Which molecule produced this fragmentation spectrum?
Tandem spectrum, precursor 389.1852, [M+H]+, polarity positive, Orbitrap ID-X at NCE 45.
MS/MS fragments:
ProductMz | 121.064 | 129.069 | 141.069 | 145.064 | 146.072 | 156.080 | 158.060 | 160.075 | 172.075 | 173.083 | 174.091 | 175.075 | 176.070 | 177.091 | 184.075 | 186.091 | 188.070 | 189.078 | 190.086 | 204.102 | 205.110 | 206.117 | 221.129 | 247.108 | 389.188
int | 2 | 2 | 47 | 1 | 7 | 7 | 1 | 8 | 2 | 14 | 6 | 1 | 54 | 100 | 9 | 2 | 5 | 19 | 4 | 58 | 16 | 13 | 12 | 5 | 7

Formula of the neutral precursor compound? C24H24N2O3. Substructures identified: amide, methoxy, benzene ring. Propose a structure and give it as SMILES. COc1cc2c(cc1OC)C(=NNC(=O)Cc1cccc3ccccc13)CCC2. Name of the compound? N'-(6,7-dimethoxy-3,4-dihydro-1(2H)-naphthalenylidene)-2-(1-naphthyl)acetohydrazide.
